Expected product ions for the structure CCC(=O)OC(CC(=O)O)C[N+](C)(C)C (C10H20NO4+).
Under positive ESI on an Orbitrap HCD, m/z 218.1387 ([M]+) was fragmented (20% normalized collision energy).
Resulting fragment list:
m/z 60.081 | 15 C3H10N+; 85.028 | 100 C4H5O2+; 144.102 | 3 C7H14NO2+; 159.065 | 17 C7H11O4+; 218.139 | 25 C10H20NO4+.
